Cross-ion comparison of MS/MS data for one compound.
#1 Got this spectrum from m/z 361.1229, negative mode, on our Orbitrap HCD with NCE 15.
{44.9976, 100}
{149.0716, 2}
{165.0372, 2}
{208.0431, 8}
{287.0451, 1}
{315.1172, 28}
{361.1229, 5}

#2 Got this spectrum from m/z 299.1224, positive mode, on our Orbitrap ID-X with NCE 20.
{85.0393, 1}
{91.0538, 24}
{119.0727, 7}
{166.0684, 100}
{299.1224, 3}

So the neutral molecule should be 316.1247 from 361.1229 as [M+HCOO]-; 316.1257 from 299.1224 as [M+H-H2O]+.
Q: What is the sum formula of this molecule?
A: C17H20N2O2S
Q: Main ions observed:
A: from the [M+H-H2O]+ precursor, 166.0684 C9H12NS+; 119.0727 C8H9N+; 91.0538 C7H7+
Q: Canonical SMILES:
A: CSc1ccc(C(O)CNC(=O)NCc2ccccc2)cc1
